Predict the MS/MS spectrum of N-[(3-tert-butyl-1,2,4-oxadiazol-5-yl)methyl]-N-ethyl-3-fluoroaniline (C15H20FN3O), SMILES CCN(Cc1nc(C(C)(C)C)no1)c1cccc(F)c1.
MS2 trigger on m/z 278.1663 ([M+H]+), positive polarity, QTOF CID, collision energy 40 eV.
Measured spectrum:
> 75.024 3
> 97.050 3
> 124.056 100 "C7H7FN+"
> 135.059 5 "C9H8F+"
> 152.083 14
> 152.086 76 "C9H11FN+"
> 154.101 3 "C9H13FN+"
